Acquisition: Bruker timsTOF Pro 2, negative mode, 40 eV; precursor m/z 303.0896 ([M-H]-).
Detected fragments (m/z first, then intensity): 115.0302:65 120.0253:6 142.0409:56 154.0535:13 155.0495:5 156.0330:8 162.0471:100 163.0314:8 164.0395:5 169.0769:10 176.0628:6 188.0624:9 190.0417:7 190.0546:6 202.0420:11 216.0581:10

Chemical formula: C14H13FN4O3
Detected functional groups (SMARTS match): carboxylic acid; amide; benzene ring; aryl fluoride
Canonical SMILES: C1CC1N(CC(=O)O)C(=O)c1ccc(-n2cncn2)c(F)c1
Name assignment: 2-{N-cyclopropyl-1-[3-fluoro-4-(1H-1,2,4-triazol-1-yl)phenyl]formamido}acetic acid
